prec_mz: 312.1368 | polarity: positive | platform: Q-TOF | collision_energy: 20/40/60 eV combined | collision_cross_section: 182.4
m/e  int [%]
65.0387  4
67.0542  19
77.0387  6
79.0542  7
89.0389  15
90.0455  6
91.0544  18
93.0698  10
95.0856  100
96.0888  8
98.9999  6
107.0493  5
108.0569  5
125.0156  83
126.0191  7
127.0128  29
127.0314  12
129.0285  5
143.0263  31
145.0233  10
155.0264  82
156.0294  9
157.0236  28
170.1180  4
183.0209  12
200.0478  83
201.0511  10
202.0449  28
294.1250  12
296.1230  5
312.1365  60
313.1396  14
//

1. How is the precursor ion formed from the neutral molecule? [M+H]+
2. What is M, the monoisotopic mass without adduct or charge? 311.1288
3. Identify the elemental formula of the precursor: C16H23ClNO3+
4. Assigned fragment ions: 200.0478 C9H11ClNO2+, 155.0264 C8H8ClO+, 143.0263 C7H8ClO+, 125.0156 C7H6Cl+, 95.0856 C7H11+, 91.0544 C7H7+, 89.0389 C7H5+, 67.0542 C5H7+
5. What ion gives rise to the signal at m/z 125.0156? C7H6Cl+
6. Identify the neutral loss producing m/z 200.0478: C7H12O
7. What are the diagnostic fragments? 125.0156 = chlorobenzyl
8. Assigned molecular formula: C16H22ClNO3
9. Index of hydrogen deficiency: 6
10. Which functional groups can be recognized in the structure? amide, alcohol, benzene ring, aryl chloride
11. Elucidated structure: Cc1c(Cl)cccc1OCC(=O)NC1CCC(CO)CC1
